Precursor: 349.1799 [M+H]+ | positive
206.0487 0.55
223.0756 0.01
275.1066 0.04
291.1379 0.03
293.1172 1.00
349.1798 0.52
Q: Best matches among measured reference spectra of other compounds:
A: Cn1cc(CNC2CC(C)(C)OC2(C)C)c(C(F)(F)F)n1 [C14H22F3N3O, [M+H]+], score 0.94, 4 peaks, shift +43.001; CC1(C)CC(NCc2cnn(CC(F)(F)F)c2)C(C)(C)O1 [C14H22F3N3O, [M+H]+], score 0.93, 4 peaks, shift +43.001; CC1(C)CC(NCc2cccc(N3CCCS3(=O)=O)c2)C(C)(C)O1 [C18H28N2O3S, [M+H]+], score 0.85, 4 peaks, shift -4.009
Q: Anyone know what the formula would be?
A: C18H25ClN4O
Q: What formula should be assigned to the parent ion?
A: C18H26ClN4O+
Q: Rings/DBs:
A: 8
Q: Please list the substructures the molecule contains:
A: secondary amine; pyridine; pyrazole; aryl chloride
Q: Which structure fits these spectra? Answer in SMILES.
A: Cc1ccc(CNC2CC(C)(C)OC2(C)C)c(-n2cc(Cl)cn2)n1
Q: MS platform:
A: Bruker timsTOF Pro 2
Q: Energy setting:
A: 20 eV
